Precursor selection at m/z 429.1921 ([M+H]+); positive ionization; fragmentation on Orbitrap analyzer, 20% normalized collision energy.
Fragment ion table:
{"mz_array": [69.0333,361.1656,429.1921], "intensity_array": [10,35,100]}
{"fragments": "361.1656 C21H21N4O2+, 69.0333 C4H5O+", "formula": "C25H24N4O3", "rdbe": "16", "class": "Organoheterocyclic compounds > Benzofurans > Phenylbenzofurans", "smiles": "O=C(C1CC1)N1CCC(Cc2n[nH]c(=O)n2-c2ccc(-c3ccc4occc4c3)cc2)C1"}
